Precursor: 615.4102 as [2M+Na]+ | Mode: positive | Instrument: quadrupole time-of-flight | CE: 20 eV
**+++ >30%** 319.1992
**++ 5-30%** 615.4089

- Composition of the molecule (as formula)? C16H28N2O3
- Total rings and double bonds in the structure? 4
